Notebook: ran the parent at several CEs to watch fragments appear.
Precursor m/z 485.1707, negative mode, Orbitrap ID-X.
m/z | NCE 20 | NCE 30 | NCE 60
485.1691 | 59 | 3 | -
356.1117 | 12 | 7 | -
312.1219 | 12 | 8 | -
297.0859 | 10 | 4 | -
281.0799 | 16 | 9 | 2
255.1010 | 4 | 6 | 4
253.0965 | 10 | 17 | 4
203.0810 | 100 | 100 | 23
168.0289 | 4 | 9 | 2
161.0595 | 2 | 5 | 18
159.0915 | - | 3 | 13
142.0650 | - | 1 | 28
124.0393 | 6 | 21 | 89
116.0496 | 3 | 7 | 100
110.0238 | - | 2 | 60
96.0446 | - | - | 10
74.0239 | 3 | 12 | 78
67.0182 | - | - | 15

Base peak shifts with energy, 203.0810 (C11H11N2O2-) first, then 116.0496 (C8H6N-) at the top of the ramp.
ADDUCT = [M-H]-
FRAGMENTS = 356.1117 C19H18NO6-, 312.1219 C18H18NO4-, 281.0799 C17H13O4-, 203.0810 C11H11N2O2-, 159.0915 C10H11N2-, 142.0650 C10H8N-, 124.0393 C6H6NO2-, 116.0496 C8H6N-
FORMULA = C28H26N2O6
SMILES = [nH]1cc(CC(NC(=O)CCc2c(C)c3cc4c(C)c(C)oc4cc3oc2=O)C(=O)O)c2ccccc12
NAME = EiM07-28450
